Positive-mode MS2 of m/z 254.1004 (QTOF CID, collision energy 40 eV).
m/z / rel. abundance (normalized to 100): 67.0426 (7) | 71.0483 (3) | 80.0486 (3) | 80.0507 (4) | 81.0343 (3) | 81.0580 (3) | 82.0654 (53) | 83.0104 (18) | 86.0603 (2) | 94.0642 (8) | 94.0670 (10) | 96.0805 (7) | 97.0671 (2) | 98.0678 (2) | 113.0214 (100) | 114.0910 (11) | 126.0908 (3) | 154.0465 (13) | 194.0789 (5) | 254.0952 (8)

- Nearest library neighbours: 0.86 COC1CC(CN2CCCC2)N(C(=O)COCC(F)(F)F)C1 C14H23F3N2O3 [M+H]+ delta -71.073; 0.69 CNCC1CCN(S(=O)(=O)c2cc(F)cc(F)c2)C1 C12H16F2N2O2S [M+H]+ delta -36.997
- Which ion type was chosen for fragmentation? [M+H-CH3OH]+
- Possible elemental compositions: C14H20FNO2S (-1.9 ppm), C11H18F3NO4 (+1.9 ppm), C13H19NO6 (-6.7 ppm); 25 CHNOPSFCl formulas within 10 ppm
- Empirical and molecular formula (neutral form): C11H18F3NO4
- Formula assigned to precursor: C10H15F3NO3+
- Fragment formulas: 113.0214 C3H4F3O+; 83.0104 C2H2F3+; 82.0654 C5H8N+
- Candidate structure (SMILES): COCC1CC(OC)CN1C(=O)COCC(F)(F)F
- What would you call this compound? 1-[(2S,4S)-4-methoxy-2-(methoxymethyl)pyrrolidin-1-yl]-2-(2,2,2-trifluoroethoxy)ethan-1-one
